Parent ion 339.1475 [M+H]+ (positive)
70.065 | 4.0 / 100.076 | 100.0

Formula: C17H23ClN2O3
Rdbe: 7
Smiles: O=C(CN1CCOCC1)Nc1cc(Cl)ccc1OCC1CCC1
Instrument: Bruker timsTOF Pro 2
Collision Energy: 40 eV
Ccs: 184.9
